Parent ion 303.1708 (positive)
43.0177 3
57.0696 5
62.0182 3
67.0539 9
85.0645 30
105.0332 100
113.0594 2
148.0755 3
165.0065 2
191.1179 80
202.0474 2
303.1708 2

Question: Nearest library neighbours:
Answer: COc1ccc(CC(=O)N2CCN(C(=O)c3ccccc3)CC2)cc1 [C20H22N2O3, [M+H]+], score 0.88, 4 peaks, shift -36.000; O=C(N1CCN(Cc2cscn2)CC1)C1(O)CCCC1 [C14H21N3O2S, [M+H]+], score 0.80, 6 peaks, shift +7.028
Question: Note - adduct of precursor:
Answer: [M+H]+
Question: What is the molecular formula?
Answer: C17H22N2O3
Question: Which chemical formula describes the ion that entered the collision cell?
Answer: C17H23N2O3+
Question: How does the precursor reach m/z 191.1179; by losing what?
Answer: C6H8O2
Question: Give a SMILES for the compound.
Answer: O=C(c1ccccc1)N1CCN(C(=O)C2CCOCC2)CC1
Question: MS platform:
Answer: Orbitrap ID-X
Question: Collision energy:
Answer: NCE 30%
